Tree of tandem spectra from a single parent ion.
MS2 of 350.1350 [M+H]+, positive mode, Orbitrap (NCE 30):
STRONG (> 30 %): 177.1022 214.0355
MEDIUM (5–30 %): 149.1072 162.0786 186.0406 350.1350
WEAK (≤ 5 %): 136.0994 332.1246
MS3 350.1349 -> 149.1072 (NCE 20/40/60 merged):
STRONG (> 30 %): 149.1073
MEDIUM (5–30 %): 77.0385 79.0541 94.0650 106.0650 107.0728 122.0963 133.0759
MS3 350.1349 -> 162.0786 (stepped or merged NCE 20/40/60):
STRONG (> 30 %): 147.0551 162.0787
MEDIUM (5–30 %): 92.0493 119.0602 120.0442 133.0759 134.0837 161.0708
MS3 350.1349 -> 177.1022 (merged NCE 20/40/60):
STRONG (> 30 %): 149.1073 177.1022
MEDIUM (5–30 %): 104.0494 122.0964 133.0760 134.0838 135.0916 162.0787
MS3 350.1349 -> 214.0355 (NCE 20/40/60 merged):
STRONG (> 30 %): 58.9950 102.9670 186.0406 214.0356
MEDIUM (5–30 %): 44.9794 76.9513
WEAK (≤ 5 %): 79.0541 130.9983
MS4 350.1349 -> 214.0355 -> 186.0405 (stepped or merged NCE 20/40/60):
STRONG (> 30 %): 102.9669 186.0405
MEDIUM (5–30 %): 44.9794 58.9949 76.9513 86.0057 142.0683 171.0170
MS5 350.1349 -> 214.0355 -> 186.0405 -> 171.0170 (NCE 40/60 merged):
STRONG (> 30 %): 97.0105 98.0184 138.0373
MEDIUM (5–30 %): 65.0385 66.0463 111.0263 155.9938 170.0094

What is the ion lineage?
C17H24N3OS2+ -(C8H11NOS2)-> C9H13N2+
C17H24N3OS2+ -(C8H14NS2)-> C9H10N2O+
C17H24N3OS2+ -(C7H11NS2)-> C10H13N2O+
C17H24N3OS2+ -(C8H12N2)-> C9H12NOS2+ -(CO)-> C8H12NS2+ -(CH3)-> C7H9NS2+
Identify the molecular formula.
C17H23N3OS2
Best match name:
2-[(4-tert-butyl-1,3-thiazol-2-yl)sulfanyl]-N-[4-(dimethylamino)phenyl]acetamide
Propose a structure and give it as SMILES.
CN(C)c1ccc(NC(=O)CSc2nc(C(C)(C)C)cs2)cc1
